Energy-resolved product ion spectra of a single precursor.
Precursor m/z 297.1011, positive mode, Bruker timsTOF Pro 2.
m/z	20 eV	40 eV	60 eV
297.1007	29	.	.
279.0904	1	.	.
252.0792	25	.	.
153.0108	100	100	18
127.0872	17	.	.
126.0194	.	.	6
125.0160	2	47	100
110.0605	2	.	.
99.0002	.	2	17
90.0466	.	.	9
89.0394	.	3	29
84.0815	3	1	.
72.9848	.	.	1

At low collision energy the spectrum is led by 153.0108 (C8H6ClO+); at high energy, 125.0160 (C7H6Cl+) takes over.
Adduct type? [M+H]+. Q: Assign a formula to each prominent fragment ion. 252.0792 C13H15ClNO2+; 153.0108 C8H6ClO+; 127.0872 C6H11N2O+; 125.0160 C7H6Cl+; 89.0394 C7H5+. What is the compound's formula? C14H17ClN2O3. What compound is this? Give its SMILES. Cc1cc(C(=O)N2CCCC(O)(C(N)=O)C2)ccc1Cl.
